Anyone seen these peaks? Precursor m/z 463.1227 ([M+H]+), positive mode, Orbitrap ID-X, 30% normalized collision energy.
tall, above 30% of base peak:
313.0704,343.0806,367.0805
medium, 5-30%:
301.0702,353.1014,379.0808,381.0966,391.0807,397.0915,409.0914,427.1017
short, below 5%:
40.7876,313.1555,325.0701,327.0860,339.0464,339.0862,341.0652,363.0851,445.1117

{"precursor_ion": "C22H23O11+", "formula": "C22H22O11", "rdbe": "12", "class": "Flavonoids", "np_class": "Shikimates and Phenylpropanoids > Flavonoids > Flavones", "name": "Isoscoparin", "smiles": "COc1cc(-c2cc(=O)c3c(O)c(C4OC(CO)C(O)C(O)C4O)c(O)cc3o2)ccc1O", "reported_from": "Isatis tinctoria, Gentiana sino-ornata, Gentiana orbicularis, Gentiana lutea and others"}
